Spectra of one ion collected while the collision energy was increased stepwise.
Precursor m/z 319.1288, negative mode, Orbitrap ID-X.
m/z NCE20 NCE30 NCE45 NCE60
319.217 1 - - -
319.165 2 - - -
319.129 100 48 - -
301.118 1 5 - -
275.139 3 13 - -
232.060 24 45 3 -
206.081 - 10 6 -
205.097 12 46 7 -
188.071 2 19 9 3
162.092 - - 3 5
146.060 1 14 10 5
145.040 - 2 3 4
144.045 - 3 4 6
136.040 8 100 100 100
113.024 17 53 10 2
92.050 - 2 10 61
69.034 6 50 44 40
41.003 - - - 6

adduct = [M-H]-
fragments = 275.139 C15H19N2O3-; 232.060 C12H10NO4-; 205.097 C11H13N2O2-; 188.071 C11H10NO2-; 146.060 C9H8NO-; 113.024 C5H5O3-; 92.050 C6H6N-; 69.034 C4H5O-
formula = C16H20N2O5
smiles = C1CN(C(=O)c2ccccc2NC(=O)CCCC(=O)O)CCO1
